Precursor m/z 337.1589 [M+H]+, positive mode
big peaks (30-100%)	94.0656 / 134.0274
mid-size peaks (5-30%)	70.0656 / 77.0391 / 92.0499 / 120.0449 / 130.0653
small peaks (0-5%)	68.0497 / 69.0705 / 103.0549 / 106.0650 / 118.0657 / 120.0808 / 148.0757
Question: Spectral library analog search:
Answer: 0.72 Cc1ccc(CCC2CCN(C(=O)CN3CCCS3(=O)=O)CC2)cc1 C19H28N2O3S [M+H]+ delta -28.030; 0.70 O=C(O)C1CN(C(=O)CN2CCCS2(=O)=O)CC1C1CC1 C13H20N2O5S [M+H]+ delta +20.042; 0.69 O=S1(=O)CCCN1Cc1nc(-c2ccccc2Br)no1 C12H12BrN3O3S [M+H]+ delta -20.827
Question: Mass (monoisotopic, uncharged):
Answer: 336.1508
Question: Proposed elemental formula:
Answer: C17H24N2O3S
Question: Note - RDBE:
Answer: 7
Question: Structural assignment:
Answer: O=C(CCN1CCCS1(=O)=O)N(c1ccccc1)C1CCCC1
Question: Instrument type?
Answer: Bruker timsTOF Pro 2
Question: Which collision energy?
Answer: 60 eV
Question: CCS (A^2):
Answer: 178.1
